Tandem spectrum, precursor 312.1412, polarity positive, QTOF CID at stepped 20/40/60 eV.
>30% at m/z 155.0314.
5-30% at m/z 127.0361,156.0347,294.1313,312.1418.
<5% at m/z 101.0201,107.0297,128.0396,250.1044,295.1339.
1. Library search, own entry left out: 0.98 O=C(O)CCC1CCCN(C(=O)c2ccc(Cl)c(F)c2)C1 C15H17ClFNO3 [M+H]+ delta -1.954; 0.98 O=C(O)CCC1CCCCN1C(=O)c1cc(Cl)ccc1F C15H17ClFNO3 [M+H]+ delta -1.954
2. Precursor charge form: [M+H]+
3. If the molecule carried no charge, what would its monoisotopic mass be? 311.1333
4. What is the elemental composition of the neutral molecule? C16H19F2NO3
5. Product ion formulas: 294.1313 C16H18F2NO2+; 155.0314 C8H5F2O+; 127.0361 C7H5F2+
6. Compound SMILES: Cc1ccc(C(=O)N2CCCC(CCC(=O)O)C2)c(F)c1F
